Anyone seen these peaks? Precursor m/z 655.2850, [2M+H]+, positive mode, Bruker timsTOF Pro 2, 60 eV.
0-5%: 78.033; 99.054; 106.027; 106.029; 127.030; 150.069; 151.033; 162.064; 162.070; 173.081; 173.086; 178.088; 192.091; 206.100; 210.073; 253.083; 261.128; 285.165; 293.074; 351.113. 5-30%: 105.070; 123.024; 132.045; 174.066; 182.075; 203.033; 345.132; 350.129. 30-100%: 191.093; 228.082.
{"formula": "C18H18FN3O2", "groups": "amide; urea; benzene ring; aryl fluoride", "name": "N-(3-{[(cyclopropylcarbamoyl)amino]methyl}phenyl)-3-fluorobenzamide", "smiles": "O=C(NCc1cccc(NC(=O)c2cccc(F)c2)c1)NC1CC1"}
